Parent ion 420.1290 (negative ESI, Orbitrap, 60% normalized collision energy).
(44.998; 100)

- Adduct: [M+HCOO]-
- Neutral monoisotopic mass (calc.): 375.1307
- Formula: C18H16F3N5O
- Best-matching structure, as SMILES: Cn1c(C(F)(F)F)nc2cncc(C(=O)N(CC3CC3)c3cccnc3)c21
- Which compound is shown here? N-(cyclopropylmethyl)-1-methyl-N-(pyridin-3-yl)-2-(trifluoromethyl)-1H-imidazo[4,5-c]pyridine-7-carboxamide
